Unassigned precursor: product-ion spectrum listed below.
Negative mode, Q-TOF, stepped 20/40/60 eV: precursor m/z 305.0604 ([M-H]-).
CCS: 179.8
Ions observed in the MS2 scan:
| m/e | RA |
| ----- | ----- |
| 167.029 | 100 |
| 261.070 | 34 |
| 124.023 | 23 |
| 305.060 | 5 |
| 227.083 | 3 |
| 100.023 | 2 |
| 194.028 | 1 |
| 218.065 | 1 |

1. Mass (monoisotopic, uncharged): 306.0674
2. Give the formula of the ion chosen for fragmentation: C14H13N2O4S-
3. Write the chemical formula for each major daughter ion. 261.070 C13H13N2O2S-; 167.029 C7H7N2OS-; 124.023 C6H6NS-
4. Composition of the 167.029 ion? C7H7N2OS-
5. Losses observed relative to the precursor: CO2 (carbon dioxide) to 261.070
6. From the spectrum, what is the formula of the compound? C14H14N2O4S
7. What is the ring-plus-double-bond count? 9
8. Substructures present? carboxylic acid; amide; furan; thiazole
9. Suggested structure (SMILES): Cc1cc(CNC(=O)c2csc(C3CC3)n2)oc1C(=O)O
10. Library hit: 5-{[(2-cyclopropyl-1,3-thiazol-4-yl)formamido]methyl}-3-methylfuran-2-carboxylic acid
